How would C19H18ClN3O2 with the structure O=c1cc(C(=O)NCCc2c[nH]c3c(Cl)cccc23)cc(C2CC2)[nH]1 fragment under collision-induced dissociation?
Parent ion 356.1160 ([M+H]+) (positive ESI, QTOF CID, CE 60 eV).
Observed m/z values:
strong (>30%): 143.073
medium (5-30%): 77.039 79.055 106.066 115.055 116.057 117.058 135.068 142.066 178.042
weak (<5%): 91.055 133.076 134.061 164.027 177.034
Ion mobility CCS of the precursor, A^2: 180.7
